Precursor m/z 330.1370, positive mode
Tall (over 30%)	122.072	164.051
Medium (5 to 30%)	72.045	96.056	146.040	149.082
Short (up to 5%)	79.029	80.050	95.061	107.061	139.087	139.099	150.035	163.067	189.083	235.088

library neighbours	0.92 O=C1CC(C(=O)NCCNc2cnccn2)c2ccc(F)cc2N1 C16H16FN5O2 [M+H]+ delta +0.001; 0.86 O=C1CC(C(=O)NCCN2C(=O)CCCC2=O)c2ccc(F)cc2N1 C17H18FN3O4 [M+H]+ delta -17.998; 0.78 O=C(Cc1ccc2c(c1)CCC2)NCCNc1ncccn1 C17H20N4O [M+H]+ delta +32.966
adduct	[M+H]+
formula	C16H16FN5O2
fragments	164.051 C9H7FNO+, 146.040 C9H5FN+, 122.072 C6H8N3+, 96.056 C4H6N3+, 72.045 C3H6NO+
smiles	c12cc(F)ccc1C(C(=O)NCCNc1ncccn1)CC(=O)N2
instrument	Bruker timsTOF Pro 2
collision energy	40 eV
ccs	168.6
